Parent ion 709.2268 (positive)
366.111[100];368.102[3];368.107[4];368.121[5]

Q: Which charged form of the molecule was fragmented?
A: [2M+Na]+
Q: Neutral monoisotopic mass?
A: 343.1202
Q: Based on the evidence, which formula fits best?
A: C14H21N3O5S
Q: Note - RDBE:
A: 6
Q: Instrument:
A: Bruker timsTOF Pro 2
Q: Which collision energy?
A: 20 eV
